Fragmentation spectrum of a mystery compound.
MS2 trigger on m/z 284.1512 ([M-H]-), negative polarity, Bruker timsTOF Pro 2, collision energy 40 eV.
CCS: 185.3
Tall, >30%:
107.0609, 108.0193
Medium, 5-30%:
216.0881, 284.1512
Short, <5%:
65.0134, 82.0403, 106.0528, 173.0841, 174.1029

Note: [M-H]- assumed; M = 284.1512 + 1.0073 = 285.1585 Da.
Even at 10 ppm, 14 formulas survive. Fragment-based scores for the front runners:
C15H19N5O -1.7 ppm, 100%
C10H19F4N5 +2.9 ppm, 37%
C12H20FN5O2 -5.7 ppm, 89%
C13H24N3O2P -7.5 ppm, 100%
C14H24ClN3O -8.1 ppm, 98%
Equal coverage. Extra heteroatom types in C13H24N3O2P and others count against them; C15H19N5O stands (-1.7 ppm, RDBE 9).
What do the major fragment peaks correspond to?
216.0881 C10H10N5O-, loss of C5H8
108.0193 C4H2N3O-, loss of C11H16N2
107.0609 C6H7N2-, loss of C9H11N3O
65.0134 C3HN2-, loss of C12H17N3O
In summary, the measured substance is O=C(Nc1ccnn1C1CCCC1)c1cc(C2CC2)[nH]n1, of composition C15H19N5O.
Heads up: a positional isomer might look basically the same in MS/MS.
